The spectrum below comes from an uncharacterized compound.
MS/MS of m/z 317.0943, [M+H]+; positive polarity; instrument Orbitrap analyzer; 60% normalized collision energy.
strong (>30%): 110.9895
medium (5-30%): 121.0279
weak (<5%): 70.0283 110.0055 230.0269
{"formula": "C16H16N2O3S", "smiles": "O=C(Nc1ccc(C(=O)N2CCOCC2)cc1)c1cccs1"}
